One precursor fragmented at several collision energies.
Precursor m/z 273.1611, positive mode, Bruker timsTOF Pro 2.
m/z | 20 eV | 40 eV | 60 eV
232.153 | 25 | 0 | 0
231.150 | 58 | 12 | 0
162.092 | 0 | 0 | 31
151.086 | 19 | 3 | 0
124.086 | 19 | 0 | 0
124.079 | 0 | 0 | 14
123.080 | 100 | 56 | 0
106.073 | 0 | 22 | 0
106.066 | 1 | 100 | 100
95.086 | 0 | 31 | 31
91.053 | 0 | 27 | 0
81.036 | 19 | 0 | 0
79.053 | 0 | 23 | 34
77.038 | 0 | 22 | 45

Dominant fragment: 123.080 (C8H11O+) at low energy, 106.066 (C7H8N+) at high energy.
1. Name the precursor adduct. [M+H-H2O]+
2. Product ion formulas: 231.150 C14H19N2O+; 151.086 C8H11N2O+; 123.080 C8H11O+; 106.066 C7H8N+; 95.086 C7H11+; 91.053 C7H7+; 79.053 C6H7+; 77.038 C6H5+
3. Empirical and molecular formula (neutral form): C16H22N2O3
4. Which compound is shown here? 2-[1-(4-ethylpyridine-2-amido)cyclohexyl]acetic acid
5. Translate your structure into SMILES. CCc1ccnc(C(=O)NC2(CC(=O)O)CCCCC2)c1
